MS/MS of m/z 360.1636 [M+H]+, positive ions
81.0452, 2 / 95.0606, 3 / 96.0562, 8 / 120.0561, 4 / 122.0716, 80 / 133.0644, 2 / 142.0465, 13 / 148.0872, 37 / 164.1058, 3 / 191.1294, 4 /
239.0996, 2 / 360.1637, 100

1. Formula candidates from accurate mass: C18H19F2N5O (+1.6 ppm), C12H21N7O6 (+2.8 ppm), C14H27F2NO5S (-4.1 ppm), C14H28Cl2FN3O2 (+5.7 ppm), C12H22ClN9O2 (-6.1 ppm); 62 CHNOPSFCl formulas within 10 ppm
2. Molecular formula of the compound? C18H19F2N5O
3. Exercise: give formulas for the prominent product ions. 191.1294 C10H15N4+; 148.0872 C8H10N3+; 142.0465 C7H6F2N+; 122.0716 C6H8N3+; 120.0561 C6H6N3+
4. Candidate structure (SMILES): O=C1C(N2CCN(c3cccnn3)CC2)CCN1c1c(F)cccc1F
5. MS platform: Bruker timsTOF Pro 2
6. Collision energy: 20/40/60 eV combined
7. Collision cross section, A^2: 177.4
